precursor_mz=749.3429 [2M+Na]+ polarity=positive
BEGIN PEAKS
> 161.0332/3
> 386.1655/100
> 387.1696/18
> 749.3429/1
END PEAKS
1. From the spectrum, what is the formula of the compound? C19H23F2N3O2
2. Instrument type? Bruker timsTOF Pro 2
3. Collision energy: 20/40/60 eV combined
4. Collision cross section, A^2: 276.4
